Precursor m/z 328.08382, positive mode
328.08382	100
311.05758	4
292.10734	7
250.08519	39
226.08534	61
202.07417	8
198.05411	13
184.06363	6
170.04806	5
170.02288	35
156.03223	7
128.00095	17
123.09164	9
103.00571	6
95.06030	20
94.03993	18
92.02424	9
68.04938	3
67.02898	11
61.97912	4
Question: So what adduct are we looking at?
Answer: [M+H]+
Question: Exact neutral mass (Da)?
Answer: 327.0766
Question: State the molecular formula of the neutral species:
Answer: C12H15Cl2N7
Question: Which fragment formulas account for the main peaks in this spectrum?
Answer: 128.00095 C4H3ClN3+; 94.03993 C4H4N3+; 92.02424 C4H2N3+
Question: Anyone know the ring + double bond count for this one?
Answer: 8
Question: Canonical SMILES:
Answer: CCN(CC)c1cc(Cl)nc(Nc2cc(Cl)nc(N)n2)n1
Question: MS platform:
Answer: Orbitrap ID-X, MSn scans merged into one pseudo-MS2
Question: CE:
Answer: NCE 20/40/45/60 merged
